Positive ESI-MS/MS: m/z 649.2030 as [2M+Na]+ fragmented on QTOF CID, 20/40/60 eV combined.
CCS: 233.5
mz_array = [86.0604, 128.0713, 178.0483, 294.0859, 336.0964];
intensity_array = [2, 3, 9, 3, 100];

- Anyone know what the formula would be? C16H15N3O4
- Translate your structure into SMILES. c12ccccc1oc(-c1noc(C3CC(O)CN3C(C)=O)n1)c2
